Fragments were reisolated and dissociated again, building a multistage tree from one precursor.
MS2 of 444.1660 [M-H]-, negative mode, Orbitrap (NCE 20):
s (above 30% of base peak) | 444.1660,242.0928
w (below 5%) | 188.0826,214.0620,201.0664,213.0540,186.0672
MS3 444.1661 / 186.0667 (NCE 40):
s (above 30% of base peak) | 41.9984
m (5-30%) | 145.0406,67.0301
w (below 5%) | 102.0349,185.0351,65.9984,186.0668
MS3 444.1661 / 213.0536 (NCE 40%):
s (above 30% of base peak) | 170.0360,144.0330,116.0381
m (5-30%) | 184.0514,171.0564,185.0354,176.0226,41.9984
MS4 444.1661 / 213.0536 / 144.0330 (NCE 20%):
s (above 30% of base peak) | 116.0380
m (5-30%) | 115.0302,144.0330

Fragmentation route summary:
C24H22N5O4-, minus C14H14N2O3 gives C10H8N3O-
C24H22N5O4-, minus C13H15N2O2 gives C11H7N3O2-, minus C3H3NO gives C8H4N2O-
Q: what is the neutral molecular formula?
C24H23N5O4
Which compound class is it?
Organoheterocyclic compounds > Diazanaphthalenes > Benzodiazines
What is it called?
Fumiquinazoline a
Structure, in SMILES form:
CC1NC2N(C1=O)c1ccccc1C2(O)CC1C(=O)NC(C)c2nc3ccccc3c(=O)n21
